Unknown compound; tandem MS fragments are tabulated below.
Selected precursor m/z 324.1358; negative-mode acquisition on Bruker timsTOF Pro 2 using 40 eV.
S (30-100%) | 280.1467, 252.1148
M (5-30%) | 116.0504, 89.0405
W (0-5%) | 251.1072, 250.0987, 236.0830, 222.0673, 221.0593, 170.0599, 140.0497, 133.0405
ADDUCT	[M-H]-
FORMULA	C18H19N3O3
SMILES	CCn1cc(C(=O)N2Cc3ccc(C(=O)O)cc3C2)c(C2CC2)n1
